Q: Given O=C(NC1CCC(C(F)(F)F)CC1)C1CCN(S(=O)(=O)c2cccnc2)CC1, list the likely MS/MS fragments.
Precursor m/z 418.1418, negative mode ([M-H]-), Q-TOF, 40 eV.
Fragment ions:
93.0444	8
141.9961	37	C5H4NO2S-
142.0064	6
157.0058	100
157.0092	31
225.0679	5
398.1343	4	C18H22F2N3O3S-
418.1402	10	C18H23F3N3O3S-
